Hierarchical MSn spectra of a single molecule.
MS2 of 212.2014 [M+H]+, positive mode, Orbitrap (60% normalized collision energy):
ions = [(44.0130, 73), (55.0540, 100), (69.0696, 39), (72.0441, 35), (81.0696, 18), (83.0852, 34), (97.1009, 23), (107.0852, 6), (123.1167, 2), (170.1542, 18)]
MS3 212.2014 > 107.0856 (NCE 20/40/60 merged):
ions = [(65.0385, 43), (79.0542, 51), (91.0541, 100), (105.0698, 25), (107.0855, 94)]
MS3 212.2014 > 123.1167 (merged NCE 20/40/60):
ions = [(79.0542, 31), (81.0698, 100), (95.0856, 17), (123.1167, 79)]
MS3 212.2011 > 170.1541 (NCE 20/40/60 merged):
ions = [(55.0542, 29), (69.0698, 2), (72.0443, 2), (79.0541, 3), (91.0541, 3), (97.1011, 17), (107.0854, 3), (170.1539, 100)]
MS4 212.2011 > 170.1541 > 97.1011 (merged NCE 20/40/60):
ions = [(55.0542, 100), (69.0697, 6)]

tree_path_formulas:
C13H26NO+ -(C5H15NO)-> C8H11+
C13H26NO+ -(C4H11NO)-> C9H15+
C13H26NO+ -(C3H6)-> C10H20NO+ -(C3H7NO)-> C7H13+
FORMULA	C13H25NO
SMILES	CCNC(=O)C1CC(C)CCC1C(C)C
NAME	Ethyl menthane carboxamide
